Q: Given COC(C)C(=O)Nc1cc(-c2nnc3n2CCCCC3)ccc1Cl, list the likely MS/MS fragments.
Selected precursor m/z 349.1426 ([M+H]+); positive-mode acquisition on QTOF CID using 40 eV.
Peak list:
179.0379 ... 2; 233.0593 ... 3; 234.0673 ... 4; 247.0761 ... 4; 255.1250 ... 4; 263.1068 ... 10; 289.1224 ... 100; 313.1666 ... 6; 317.1171 ... 3; 349.1435 ... 18
Collision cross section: 184.8
